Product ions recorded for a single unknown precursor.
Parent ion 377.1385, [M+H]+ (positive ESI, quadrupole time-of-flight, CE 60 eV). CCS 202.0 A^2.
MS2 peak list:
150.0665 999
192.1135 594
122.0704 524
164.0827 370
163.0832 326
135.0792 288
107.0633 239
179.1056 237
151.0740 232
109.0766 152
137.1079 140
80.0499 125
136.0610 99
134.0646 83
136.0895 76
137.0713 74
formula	C18H21ClN4O3
groups	amide; methoxy; tertiary amine; benzene ring; aryl chloride
smiles	CCn1nc2c(cc1=O)CN(CC(=O)Nc1cc(Cl)ccc1OC)CC2
